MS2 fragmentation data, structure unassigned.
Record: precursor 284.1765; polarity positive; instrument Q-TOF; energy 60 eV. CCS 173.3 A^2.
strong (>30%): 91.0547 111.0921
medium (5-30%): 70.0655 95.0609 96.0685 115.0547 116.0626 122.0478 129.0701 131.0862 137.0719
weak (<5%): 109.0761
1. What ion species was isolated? [M+H]+
2. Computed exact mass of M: 283.1685
3. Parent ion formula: C17H22N3O+
4. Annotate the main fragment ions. 131.0862 C10H11+, 111.0921 C6H11N2+, 91.0547 C7H7+
5. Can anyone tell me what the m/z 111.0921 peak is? C6H11N2+
6. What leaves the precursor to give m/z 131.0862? C7H11N3O
7. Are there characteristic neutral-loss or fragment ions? 91.0547 = benzyl/tropylium
8. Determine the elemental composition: C17H21N3O
9. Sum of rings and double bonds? 9
10. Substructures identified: amide, benzene ring, pyrazole
11. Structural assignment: Cc1nn(C)c(C)c1C(=O)NC1CCCc2ccccc21
